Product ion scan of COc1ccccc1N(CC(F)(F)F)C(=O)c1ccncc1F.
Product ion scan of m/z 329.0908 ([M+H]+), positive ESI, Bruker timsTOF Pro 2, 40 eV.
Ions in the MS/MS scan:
m/e | Intensity | annotation
---: | ---: | ---:
97.033 | 100 | C5H4FN+
124.020 | 18 | C6H3FNO+
197.071 | 26 | C12H9N2O+
217.035 | 15 | C9H6F3NO2+
266.067 | 15 | C13H9F3N2O+
281.090 | 10 | C14H12F3N2O+
329.091 | 10 | C15H13F4N2O2+
Ion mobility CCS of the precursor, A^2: 168.1
